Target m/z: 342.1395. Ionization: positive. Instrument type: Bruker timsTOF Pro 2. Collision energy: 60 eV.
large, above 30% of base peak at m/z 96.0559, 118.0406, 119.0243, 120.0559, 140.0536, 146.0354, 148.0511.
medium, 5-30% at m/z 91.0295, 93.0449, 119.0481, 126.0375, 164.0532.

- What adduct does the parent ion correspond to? [M+H]+
- Which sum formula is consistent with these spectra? C17H19N5OS
- Note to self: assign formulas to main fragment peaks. 146.0354 C7H4N3O+; 120.0559 C6H6N3+; 118.0406 C6H4N3+
- Substructure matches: amide, pyridine, piperidine, thiazole
- Which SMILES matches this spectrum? CCc1csc(C2CCCN(C(=O)c3ccc4nncn4c3)C2)n1
